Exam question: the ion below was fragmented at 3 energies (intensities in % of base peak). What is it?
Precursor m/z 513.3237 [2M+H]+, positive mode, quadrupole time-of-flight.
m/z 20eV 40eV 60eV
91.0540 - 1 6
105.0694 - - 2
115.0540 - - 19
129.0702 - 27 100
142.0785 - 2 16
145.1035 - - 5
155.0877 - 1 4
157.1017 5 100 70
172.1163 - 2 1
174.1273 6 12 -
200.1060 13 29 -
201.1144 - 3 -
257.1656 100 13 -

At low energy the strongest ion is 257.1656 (C16H21N2O+), but at high energy 129.0702 (C10H9+) outgrows it.
1. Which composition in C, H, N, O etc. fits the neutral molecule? C16H20N2O
2. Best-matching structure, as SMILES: O=C(NCC1CC12CCc1ccccc12)NC1CC1
3. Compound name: 1-cyclopropyl-3-({2',3'-dihydrospiro[cyclopropane-1,1'-inden]-3-yl}methyl)urea
